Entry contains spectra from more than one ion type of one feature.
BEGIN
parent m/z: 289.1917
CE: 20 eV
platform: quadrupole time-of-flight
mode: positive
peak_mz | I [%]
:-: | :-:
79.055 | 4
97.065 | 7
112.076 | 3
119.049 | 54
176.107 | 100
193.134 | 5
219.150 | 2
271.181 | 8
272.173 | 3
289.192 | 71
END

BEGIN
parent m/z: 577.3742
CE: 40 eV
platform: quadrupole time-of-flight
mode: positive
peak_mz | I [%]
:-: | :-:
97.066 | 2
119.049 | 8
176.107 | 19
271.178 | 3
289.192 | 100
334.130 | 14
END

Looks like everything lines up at 288.1844 from 289.1917 as [M+H]+, 288.1835 from 577.3742 as [2M+H]+ neutral.
{"formula": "C17H24N2O2", "fragments": "from the [2M+H]+ precursor, 289.192 C17H25N2O2+, 176.107 C11H14NO+, 119.049 C8H7O+", "smiles": "CCCNC(=O)c1cccc(CNC2CC3CCC2O3)c1", "name": "3-[({7-oxabicyclo[2.2.1]heptan-2-yl}amino)methyl]-N-propylbenzamide"}
